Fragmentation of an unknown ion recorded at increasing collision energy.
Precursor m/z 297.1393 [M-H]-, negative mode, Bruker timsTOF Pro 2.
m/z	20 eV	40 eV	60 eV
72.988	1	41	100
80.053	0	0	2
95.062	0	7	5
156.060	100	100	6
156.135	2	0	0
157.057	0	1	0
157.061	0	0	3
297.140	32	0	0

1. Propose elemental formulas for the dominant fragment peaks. 156.060 C6H10N3S-
2. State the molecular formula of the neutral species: C13H22N4O2S
3. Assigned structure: CC(C)Cc1nnc(NC(=O)NC2(C)CCOCC2)s1
